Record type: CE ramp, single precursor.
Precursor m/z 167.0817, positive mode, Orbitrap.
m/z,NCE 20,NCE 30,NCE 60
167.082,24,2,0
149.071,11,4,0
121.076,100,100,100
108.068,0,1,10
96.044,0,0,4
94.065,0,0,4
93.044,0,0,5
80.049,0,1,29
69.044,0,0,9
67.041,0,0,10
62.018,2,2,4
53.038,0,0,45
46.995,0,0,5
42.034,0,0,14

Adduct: [M+H]+
Formula: C8H10N2O2
Smiles: C(CC(=O)O)c1ccnc(C)n1
